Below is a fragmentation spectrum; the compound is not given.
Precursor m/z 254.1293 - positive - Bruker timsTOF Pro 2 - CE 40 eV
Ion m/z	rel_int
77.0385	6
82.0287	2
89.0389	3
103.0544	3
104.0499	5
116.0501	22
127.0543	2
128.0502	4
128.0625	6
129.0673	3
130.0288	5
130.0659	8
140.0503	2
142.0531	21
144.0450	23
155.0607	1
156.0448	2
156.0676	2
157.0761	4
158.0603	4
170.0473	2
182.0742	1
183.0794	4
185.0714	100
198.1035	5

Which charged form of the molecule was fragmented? [M+H]+. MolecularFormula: C15H15N3O. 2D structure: C#CCN(C)C(=O)c1cn(C)nc1-c1ccccc1.
